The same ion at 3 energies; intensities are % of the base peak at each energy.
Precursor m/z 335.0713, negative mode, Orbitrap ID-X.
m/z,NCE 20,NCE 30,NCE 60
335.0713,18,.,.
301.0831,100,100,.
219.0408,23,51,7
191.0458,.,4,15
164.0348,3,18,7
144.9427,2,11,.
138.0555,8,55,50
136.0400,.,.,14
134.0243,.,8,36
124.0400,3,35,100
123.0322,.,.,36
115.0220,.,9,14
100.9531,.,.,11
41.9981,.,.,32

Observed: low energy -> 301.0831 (C15H13N2O5-) base peak; high energy -> 124.0400 (C6H6NO2-) base peak.
ADDUCT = [M-H]-
FRAGMENTS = 301.0831 C15H13N2O5-; 219.0408 C10H7N2O4-; 191.0458 C9H7N2O3-; 164.0348 C8H6NO3-; 138.0555 C7H8NO2-; 136.0400 C7H6NO2-; 134.0243 C7H4NO2-; 124.0400 C6H6NO2-
FORMULA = C15H16N2O5S
SMILES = CC1SC(C)C(=O)N(CC(=O)Nc2ccc3c(c2)OCO3)C1=O
